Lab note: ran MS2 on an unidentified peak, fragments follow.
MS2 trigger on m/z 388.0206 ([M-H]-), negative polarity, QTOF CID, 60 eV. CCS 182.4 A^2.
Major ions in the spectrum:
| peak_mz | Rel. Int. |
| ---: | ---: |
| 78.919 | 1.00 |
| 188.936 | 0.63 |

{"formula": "C15H17BrFNO5", "smiles": "O=C(O)CN(C(=O)COc1ccc(Br)cc1F)C1CCOCC1"}
